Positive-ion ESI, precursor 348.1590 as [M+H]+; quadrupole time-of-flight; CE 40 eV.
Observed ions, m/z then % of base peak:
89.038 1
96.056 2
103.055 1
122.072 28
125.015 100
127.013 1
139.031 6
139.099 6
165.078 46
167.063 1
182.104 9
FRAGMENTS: 165.078 C7H9N4O+; 125.015 C7H6Cl+; 122.072 C6H8N3+
FORMULA: C17H22ClN5O
GROUPS: urea, benzene ring, aryl chloride
SMILES: CC(C)C(NC(=O)NC1CCc2ncnn2C1)c1ccccc1Cl
